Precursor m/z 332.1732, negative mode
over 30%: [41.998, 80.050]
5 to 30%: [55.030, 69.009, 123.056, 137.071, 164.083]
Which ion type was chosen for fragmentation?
[M-H]-
Determine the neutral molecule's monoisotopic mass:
333.1801
Which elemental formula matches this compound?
C16H23N5O3
Formula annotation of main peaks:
164.083 C8H10N3O-; 137.071 C7H9N2O-; 123.056 C6H7N2O-; 80.050 C5H6N-; 69.009 C2HN2O-; 55.030 C2H3N2-; 41.998 CNO-
Characteristic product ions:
41.998 = cyanate
SMILES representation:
CC1=NNC(=O)C1CCNC(=O)c1nn(C)c2c1CC(C)OC2C
Instrument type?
Orbitrap ID-X
CE:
NCE 60
